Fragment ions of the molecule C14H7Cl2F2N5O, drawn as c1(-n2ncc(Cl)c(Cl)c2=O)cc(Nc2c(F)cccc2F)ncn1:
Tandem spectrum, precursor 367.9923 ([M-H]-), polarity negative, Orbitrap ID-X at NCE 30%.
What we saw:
BIG PEAKS, > 30 %	227.0358,276.0309
MID-SIZE PEAKS, 5–30 %	220.0303,260.0015,347.9831
